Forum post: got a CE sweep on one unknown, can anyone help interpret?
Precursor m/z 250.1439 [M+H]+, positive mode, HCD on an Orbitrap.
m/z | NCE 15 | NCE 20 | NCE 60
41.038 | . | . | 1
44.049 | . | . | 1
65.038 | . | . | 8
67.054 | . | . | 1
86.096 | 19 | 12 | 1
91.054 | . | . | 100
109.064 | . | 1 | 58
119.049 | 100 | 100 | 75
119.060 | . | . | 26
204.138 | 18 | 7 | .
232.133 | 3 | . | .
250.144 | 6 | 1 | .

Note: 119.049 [C8H7O+] is the top peak at low CE, replaced by 91.054 [C7H7+] once the energy is high.
Question: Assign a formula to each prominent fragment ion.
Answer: 204.138 C13H18NO+; 119.049 C8H7O+; 91.054 C7H7+; 86.096 C5H12N+
Question: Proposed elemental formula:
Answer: C14H19NO3
Question: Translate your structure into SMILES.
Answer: Cc1cccc(C(=O)NC(CC(C)C)C(=O)O)c1
